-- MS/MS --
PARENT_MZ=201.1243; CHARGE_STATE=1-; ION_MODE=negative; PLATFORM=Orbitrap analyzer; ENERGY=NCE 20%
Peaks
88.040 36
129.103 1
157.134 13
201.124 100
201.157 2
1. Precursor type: [M-H]-
2. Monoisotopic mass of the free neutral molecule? 202.1317
3. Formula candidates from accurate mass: C9H18N2O3 (-0.8 ppm)
4. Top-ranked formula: C9H18N2O3
5. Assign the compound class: Organic acids and derivatives > Carboxylic acids and derivatives
6. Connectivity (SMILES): CC(C)CC(N)C(=O)NC(C)C(=O)O
7. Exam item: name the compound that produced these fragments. L-Leucyl-L-alanine
